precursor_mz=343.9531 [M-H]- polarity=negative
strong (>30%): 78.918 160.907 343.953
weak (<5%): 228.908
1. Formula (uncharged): C11H12BrN3OS2
2. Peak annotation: 160.907 C4H2BrS-; 78.918 Br-
3. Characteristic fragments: 78.918 = bromide
4. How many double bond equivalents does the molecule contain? 7
5. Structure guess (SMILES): CC(C)(C)c1nnc(NC(=O)c2sccc2Br)s1
6. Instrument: Orbitrap ID-X
7. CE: merged NCE 20/30/60
